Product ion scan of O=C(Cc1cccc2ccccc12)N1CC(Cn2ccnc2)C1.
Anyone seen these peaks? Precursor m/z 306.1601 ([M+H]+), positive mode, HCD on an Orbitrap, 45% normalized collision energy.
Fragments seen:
- Major: 70.065 [C4H8N+], 121.076 [C7H9N2+], 141.070 [C11H9+]
- Moderate: 69.044 [C3H5N2+], 81.044 [C4H5N2+], 109.076 [C6H9N2+], 138.102 [C7H12N3+], 139.086, 306.161 [C19H20N3O+]
- Minor: 106.052 [C6H6N2+], 107.060 [C6H7N2+], 119.060 [C7H7N2+], 288.150 [C19H18N3+]
